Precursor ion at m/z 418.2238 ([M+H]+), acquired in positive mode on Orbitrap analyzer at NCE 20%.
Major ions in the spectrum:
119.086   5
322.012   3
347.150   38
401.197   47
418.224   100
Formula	C24H27N5O2
Class	Organoheterocyclic compounds > Quinolines and derivatives > Aminoquinolines and derivatives
Smiles	COCCOc1ccc2c(c1)ncn2-c1ccc2cccc(N3CCC(N)CC3)c2n1
